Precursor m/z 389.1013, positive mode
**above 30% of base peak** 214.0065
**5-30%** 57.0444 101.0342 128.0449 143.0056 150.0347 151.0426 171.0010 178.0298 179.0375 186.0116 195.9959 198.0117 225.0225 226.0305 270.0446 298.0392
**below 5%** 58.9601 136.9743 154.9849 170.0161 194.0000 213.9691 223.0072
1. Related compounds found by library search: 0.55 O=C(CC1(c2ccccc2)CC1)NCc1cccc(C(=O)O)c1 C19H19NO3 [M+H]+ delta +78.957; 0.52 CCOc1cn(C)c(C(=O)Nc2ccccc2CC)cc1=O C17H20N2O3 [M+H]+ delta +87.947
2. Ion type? [M+NH4]+
3. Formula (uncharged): C15H15ClFN3O5
4. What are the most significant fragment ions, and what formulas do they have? 171.0010 C8H5ClFO+; 143.0056 C7H5ClF+; 128.0449 C4H6N3O2+
5. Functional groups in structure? ester, benzene ring, aryl fluoride, aryl chloride
6. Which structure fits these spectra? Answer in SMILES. CCOC(=O)C(C)Oc1cc(-n2c(=O)cnn(C)c2=O)c(F)cc1Cl
7. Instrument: Orbitrap ID-X
8. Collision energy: NCE 60%
